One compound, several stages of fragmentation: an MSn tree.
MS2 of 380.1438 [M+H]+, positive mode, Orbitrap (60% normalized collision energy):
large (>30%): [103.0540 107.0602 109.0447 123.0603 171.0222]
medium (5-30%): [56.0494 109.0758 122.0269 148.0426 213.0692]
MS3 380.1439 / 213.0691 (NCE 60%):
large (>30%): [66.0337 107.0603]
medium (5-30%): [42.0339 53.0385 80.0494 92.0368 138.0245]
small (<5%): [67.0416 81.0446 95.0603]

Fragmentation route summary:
C18H23FN3O3S+, minus C9H10FNO gives C9H13N2O2S+
- Formula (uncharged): C18H22FN3O3S
- Give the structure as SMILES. Cn1cc(C2CS(=O)(=O)CCCN2C(=O)CCc2ccccc2F)cn1
